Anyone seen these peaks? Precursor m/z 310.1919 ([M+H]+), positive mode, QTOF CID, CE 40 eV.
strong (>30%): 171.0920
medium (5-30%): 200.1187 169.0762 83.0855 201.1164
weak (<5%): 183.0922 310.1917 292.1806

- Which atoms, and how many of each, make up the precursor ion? C19H24N3O+
- What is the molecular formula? C19H23N3O
- What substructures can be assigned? amide; pyridine; pyrrolidine
- Molecular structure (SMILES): C=C(C)CC(C)C(=O)N1CCC(c2ccc3cccnc3n2)C1
